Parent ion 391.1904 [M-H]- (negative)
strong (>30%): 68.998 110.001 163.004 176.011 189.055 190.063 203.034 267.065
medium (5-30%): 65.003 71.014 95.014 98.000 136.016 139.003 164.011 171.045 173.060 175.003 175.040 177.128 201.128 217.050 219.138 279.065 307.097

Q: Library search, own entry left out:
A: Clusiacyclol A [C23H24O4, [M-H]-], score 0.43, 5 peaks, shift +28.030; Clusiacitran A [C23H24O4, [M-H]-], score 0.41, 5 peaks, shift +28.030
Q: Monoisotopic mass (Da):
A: 392.1988
Q: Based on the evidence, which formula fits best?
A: C25H28O4
Q: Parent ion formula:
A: C25H27O4-
Q: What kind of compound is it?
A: Flavans
Q: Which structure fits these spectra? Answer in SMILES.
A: CC(C)=CCCC(C)=CCc1c(O)cc(O)c2c1OC(c1ccccc1)CC2=O
Q: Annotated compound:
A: 8-[(2E)-3,7-dimethylocta-2,6-dienyl]-5,7-dihydroxy-2-phenyl-2,3-dihydrochromen-4-one
Q: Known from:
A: Helichrysum hyphocephalum, Boesenbergia rotunda
Q: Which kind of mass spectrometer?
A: Orbitrap ID-X
Q: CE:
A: NCE 60%
